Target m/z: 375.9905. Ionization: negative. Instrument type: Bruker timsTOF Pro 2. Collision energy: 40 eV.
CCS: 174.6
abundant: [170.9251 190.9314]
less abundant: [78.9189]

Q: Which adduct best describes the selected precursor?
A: [M-H]-
Q: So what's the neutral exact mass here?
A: 376.9975
Q: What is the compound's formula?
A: C16H10BrF2N3O
Q: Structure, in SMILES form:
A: O=C(Nc1ccnn1-c1ccccc1)c1c(F)cc(Br)cc1F
